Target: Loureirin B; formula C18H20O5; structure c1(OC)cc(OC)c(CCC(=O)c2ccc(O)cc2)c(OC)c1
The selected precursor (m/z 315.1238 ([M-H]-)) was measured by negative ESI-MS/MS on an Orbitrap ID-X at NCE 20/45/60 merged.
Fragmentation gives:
strong (>30%): 134.037 [C8H6O2-] 315.122 [C18H19O5-]
medium (5-30%): 92.026 [C6H4O-] 106.042 [C7H6O-] 108.021 120.021 [C7H4O2-]
weak (<5%): 95.013 147.045 [C9H7O2-]
